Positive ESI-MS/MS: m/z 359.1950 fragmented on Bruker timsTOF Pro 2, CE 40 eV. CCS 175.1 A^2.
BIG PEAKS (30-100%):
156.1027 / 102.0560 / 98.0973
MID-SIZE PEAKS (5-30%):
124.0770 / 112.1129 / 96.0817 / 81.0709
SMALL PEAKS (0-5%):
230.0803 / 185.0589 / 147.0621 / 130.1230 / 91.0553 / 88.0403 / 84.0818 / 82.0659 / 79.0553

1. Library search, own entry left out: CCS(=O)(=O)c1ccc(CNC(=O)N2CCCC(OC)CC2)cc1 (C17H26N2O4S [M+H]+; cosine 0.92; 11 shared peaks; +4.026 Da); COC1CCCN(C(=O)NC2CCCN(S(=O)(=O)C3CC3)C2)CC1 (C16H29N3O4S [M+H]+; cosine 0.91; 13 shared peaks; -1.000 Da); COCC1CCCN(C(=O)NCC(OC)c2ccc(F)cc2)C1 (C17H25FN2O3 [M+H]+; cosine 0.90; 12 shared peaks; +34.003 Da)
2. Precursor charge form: [M+H]+
3. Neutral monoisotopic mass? 358.1868
4. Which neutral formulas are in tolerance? C10H28Cl2N10 (+0.5 ppm), C12H30N4O6S (-2.5 ppm), C18H25F3N2O2 (+2.5 ppm), C12H28ClFN6O3 (-5.1 ppm); 54 CHNOPSFCl formulas within 10 ppm
5. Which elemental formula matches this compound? C18H25F3N2O2
6. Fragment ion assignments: 156.1027 C8H14NO2+, 112.1129 C7H14N+, 98.0973 C6H12N+, 96.0817 C6H10N+, 81.0709 C6H9+
7. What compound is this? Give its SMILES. COC1CCCN(C(=O)NCC(Cc2ccccc2)C(F)(F)F)CC1
